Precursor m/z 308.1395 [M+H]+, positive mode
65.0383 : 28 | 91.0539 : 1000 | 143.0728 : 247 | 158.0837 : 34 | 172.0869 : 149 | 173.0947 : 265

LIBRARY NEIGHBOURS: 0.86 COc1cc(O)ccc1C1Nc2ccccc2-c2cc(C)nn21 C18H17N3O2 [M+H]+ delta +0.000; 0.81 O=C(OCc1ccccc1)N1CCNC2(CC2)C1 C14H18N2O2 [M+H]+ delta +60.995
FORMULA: C18H17N3O2
FRAGMENTS: 173.0947 C10H11N3+, 172.0869 C10H10N3+, 158.0837 C10H10N2+, 143.0728 C10H9N+, 91.0539 C7H7+
SMILES: N(Nc1cc(C)nc2ccccc12)C(=O)OCc1ccccc1
NAME: benzyl 2-(2-methyl-4-quinolinyl)hydrazinecarboxylate
INSTRUMENT: Orbitrap ID-X
COLLISION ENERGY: 60% (normalized)
